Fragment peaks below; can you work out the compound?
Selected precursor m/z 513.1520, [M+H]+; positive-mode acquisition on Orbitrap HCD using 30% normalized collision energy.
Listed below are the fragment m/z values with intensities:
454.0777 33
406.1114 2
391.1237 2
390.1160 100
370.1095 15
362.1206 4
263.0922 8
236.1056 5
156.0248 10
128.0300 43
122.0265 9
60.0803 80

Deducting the [M+H]+ adduct from the precursor gives 513.1520 - 1.0073 = 512.1447 Da.
How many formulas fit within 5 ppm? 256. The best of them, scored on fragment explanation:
C16H24ClF3N10O2S +0.4 ppm, 99%
C15H24F3N10O3PS +0.8 ppm, 100%
C24H22F2N6O3S +1.0 ppm, 100%
Result: C24H22F2N6O3S (+1.0 ppm, RDBE 16). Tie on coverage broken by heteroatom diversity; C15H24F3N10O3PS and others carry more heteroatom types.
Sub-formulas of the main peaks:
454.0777 C21H14F2N5O3S+, loss of C3H9N
390.1160 C21H14F2N5O+, loss of C3H9NO2S
370.1095 C21H13FN5O+, loss of C3H10FNO2S
128.0300 C6H4F2N+, loss of C18H19N5O3S
122.0265 C3H8NO2S+, loss of C21H15F2N5O
60.0803 C3H10N+, loss of C21H13F2N5O3S
Fragment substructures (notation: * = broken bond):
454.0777 *S(=O)(=O)Nc1ccc(F)c(C(=O)c2c[nH]c3ncc(-c4cnc(C5CC5)nc4)cc23)c1F
390.1160 *Nc1ccc(F)c(C(=O)c2c[nH]c3ncc(-c4cnc(C5CC5)nc4)cc23)c1F
128.0300 *Nc1ccc(F)c(*)c1F
122.0265 *S(=O)(=O)N(C)CC
What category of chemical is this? Organic oxygen compounds > Organooxygen compounds > Carbonyl compounds
Correct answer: CCN(C)S(=O)(=O)Nc1ccc(F)c(C(=O)c2c[nH]c3ncc(-c4cnc(C5CC5)nc4)cc23)c1F with formula C24H22F2N6O3S
